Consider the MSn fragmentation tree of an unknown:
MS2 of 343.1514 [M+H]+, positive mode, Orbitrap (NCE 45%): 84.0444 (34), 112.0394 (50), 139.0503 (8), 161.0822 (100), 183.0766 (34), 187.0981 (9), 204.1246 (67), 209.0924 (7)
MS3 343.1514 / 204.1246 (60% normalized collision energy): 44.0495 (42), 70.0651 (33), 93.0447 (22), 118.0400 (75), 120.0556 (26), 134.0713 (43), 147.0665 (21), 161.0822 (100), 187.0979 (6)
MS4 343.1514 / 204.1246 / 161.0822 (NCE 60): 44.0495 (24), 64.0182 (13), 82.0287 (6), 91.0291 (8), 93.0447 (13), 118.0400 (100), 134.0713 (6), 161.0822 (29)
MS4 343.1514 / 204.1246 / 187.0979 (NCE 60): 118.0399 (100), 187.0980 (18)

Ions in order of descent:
C16H19N6O3+, minus C6H5NO3 gives C10H14N5+, minus C2H5N gives C8H9N4+
C16H19N6O3+, minus C6H5NO3 gives C10H14N5+, minus H3N gives C10H11N4+
Question: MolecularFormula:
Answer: C16H18N6O3
Question: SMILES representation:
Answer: O=C(CN1C(=O)CCC1=O)N1CCN(c2ncnc3[nH]ccc23)CC1
